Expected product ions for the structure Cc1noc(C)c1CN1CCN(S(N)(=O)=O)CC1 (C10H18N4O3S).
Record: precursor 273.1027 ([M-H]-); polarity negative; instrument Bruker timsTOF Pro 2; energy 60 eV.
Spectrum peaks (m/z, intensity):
| m/z | rel. int. |
|---|---|
| 61.9702 | 2 |
| 63.9628 | 5 |
| 77.9662 | 44 |
| 78.9742 | 100 |
| 94.9922 | 3 |
| 164.0482 | 6 |
Collision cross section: 167.2
